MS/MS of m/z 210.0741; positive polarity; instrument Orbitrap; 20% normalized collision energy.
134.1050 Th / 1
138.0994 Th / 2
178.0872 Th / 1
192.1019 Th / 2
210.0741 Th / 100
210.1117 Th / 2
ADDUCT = [M+Na]+
CANDIDATE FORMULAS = C8H13NO4 (+2.3 ppm), C9H9N5 (-4.9 ppm)
FORMULA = C8H13NO4
